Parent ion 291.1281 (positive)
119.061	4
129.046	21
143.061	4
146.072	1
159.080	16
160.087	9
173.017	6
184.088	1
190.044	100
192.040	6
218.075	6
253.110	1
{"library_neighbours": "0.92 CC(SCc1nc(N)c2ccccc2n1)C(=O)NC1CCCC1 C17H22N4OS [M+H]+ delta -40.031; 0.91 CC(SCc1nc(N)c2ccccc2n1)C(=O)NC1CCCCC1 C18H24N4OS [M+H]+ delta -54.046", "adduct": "[M+H]+", "formula": "C14H18N4OS", "fragments": "218.075 C11H12N3S+, 190.044 C9H8N3S+, 173.017 C9H5N2S+, 160.087 C9H10N3+, 129.046 C8H5N2+", "smiles": "CC(SCc1nc(N)c2ccccc2n1)C(=O)N(C)C", "name": "2-{[(4-aminoquinazolin-2-yl)methyl]sulfanyl}-N,N-dimethylpropanamide", "instrument": "Bruker timsTOF Pro 2", "collision_energy": "40 eV", "ccs": "164.2"}
